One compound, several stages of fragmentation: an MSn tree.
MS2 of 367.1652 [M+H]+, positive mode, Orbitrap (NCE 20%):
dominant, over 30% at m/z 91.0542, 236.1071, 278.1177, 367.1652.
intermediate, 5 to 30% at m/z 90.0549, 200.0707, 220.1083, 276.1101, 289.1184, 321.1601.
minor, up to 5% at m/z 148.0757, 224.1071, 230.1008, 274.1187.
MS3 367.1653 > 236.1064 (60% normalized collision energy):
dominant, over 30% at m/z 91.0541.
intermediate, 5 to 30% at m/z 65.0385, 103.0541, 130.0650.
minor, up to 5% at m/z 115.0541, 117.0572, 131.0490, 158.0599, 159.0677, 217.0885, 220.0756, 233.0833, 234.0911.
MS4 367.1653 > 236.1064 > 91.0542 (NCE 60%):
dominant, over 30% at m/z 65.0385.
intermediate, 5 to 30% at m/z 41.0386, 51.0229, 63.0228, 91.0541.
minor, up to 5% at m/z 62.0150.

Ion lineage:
C21H23N2O4+ -(C5H9NO3)-> C16H14NO+ -(C9H7NO)-> C7H7+
{"formula": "C21H22N2O4", "smiles": "CC(NC(=O)CCn1ccc2ccc(OCc3ccccc3)cc21)C(=O)O"}
